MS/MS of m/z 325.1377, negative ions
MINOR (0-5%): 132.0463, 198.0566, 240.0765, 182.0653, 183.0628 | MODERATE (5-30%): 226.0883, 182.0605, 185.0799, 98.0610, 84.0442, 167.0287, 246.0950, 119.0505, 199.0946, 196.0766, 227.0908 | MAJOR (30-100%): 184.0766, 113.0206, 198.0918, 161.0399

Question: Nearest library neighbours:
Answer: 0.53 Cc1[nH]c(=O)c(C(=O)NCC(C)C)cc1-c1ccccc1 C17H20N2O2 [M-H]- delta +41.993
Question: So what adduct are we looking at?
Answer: [M-H]-
Question: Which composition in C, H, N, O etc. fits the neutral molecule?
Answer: C16H20F2N2O3
Question: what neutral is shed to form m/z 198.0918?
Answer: C3H7F2NO2
Question: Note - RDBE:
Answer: 7
Question: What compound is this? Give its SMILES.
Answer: C(N)(=O)CC1(O)CCCN(C(=O)CCc2cccc(F)c2F)C1
Question: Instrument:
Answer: Bruker timsTOF Pro 2
Question: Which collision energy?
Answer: 40 eV
Question: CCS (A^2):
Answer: 172.2
